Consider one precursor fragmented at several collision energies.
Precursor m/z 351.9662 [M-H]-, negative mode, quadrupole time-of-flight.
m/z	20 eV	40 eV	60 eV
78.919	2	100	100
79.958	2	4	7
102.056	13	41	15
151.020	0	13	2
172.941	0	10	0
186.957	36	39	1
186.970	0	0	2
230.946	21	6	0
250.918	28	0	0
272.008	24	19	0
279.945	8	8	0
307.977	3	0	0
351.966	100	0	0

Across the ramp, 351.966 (C11H12BrFNO4S-) is the base peak at the low end and 78.919 (Br-) at the high end.
Fragments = 250.918 C7H5BrFO2S-, 186.957 C7H5BrF-, 102.056 C4H8NO2-, 78.919 Br-
Formula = C11H13BrFNO4S
Smiles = CC(C(=O)O)N(C)S(=O)(=O)Cc1ccc(Br)c(F)c1
